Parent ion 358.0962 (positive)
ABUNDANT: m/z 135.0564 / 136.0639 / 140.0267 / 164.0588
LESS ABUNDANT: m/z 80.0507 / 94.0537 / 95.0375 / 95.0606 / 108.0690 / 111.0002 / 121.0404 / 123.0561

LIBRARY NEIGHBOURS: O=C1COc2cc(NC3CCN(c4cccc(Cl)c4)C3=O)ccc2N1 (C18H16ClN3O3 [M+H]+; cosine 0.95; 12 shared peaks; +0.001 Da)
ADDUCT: [M+H]+
FORMULA: C18H16ClN3O3
FRAGMENTS: 140.0267 C7H7ClN+; 123.0561 C6H7N2O+; 121.0404 C6H5N2O+; 111.0002 C6H4Cl+; 108.0690 C6H8N2+; 95.0606 C5H7N2+; 94.0537 C5H6N2+; 80.0507 C5H6N+
RDBE: 12
SMILES: C1Oc2cc(NC3CCN(c4ccc(Cl)cc4)C3=O)ccc2NC1=O
INSTRUMENT: Bruker timsTOF Pro 2
COLLISION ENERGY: 60 eV
CCS: 192.0
